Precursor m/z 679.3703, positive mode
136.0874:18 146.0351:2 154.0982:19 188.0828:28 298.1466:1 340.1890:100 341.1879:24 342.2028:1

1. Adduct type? [2M+H]+
2. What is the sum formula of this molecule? C17H21N7O
3. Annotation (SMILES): Cc1nnc2n1CC(NC(=O)c1cnc3c(cnn3C(C)C)c1)CC2
4. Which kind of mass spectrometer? Bruker timsTOF Pro 2
5. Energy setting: 60 eV
6. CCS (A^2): 244.4
